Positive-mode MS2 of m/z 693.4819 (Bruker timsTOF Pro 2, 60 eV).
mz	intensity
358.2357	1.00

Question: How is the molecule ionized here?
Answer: [2M+Na]+
Question: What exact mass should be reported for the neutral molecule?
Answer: 335.2460
Question: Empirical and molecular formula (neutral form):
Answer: C20H33NO3
Question: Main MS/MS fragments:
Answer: 358.2357 C20H33NNaO3+
